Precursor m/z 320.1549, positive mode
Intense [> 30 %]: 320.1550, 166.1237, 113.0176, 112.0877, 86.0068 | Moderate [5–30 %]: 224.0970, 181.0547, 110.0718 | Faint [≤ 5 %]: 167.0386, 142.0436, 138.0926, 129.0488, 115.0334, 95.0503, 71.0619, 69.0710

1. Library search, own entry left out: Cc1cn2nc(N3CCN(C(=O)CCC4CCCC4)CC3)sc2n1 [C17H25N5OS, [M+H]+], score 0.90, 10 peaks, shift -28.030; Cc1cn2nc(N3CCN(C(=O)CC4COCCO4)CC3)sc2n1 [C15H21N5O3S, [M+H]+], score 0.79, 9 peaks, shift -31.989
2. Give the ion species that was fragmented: [M+H]+
3. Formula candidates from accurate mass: C16H27Cl2NO (+2.0 ppm), C20H18FN3 (-2.7 ppm), C15H21N5OS (+3.0 ppm); 32 CHNOPSFCl formulas within 10 ppm
4. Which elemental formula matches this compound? C15H21N5OS
5. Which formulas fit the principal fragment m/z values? 224.0970 C9H14N5S+, 181.0547 C7H9N4S+, 166.1237 C10H16NO+, 95.0503 C6H7O+
6. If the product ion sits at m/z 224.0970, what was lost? C6H8O
7. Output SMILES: Cc1cn2nc(N3CCN(C(=O)C4CCCC4)CC3)sc2n1
8. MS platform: Bruker timsTOF Pro 2
9. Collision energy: 40 eV
10. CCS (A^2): 182.2
